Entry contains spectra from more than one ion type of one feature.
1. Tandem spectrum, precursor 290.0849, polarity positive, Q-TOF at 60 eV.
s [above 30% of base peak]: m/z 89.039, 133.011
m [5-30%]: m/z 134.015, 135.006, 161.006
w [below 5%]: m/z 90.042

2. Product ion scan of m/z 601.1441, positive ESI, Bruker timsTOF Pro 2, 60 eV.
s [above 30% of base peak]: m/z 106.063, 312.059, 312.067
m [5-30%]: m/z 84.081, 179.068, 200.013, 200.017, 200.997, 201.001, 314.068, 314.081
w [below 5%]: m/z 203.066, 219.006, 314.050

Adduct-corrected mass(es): 289.0776 from 290.0849 as [M+H]+, 289.0774 from 601.1441 as [2M+Na]+.
Formula: C15H15NO3S
Fragments: from the [M+H]+ precursor, 161.006 C9H5OS+; 133.011 C8H5S+
Smiles: O=C(NC1(C(=O)O)CCCC1)c1ccc2sccc2c1
Name: 1-(1-benzothiophene-5-amido)cyclopentane-1-carboxylic acid
